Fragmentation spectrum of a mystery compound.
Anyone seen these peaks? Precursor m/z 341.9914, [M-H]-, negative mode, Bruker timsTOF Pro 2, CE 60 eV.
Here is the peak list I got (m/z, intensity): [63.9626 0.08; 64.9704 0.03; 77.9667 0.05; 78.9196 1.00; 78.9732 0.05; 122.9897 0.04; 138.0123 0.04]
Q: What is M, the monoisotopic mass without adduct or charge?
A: 342.9990
Q: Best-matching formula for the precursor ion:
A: C12H13BrN3O2S-
Q: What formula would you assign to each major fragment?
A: 138.0123 C5H4N3S-, 78.9732 HNO2S-, 78.9196 Br-, 77.9667 NO2S-, 63.9626 O2S-
Q: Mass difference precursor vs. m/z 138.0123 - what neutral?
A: C7H9BrO2
Q: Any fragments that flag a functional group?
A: 78.9196 = bromide
Q: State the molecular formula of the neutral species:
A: C12H14BrN3O2S
Q: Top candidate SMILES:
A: Cc1c(Br)cccc1S(=O)(=O)NCc1cnn(C)c1
